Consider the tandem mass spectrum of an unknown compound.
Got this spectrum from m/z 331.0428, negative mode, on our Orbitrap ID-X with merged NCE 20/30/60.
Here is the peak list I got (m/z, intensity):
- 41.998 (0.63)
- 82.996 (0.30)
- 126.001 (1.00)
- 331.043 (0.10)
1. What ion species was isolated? [M-H]-
2. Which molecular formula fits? C15H13ClN4OS
3. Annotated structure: C(c1ccccc1Cl)n1cc(CNC(=O)c2cccs2)nn1
